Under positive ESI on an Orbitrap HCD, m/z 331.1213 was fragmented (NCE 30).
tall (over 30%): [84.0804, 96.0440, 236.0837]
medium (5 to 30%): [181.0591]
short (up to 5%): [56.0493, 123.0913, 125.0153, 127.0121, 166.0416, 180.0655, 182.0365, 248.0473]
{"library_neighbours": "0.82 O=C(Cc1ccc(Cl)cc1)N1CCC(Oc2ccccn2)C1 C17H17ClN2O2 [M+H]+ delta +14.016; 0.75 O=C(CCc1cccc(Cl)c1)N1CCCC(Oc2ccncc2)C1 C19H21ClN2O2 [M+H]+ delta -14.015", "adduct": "[M+H]+", "neutral_mass": "330.1135", "formula": "C18H19ClN2O2", "precursor_ion": "C18H20ClN2O2+", "fragments": "236.0837 C13H15ClNO+; 123.0913 C7H11N2+; 96.0440 C5H6NO+; 84.0804 C5H10N+", "smiles": "c1(OC2CCN(C(=O)Cc3ccc(Cl)cc3)CC2)ccncc1"}
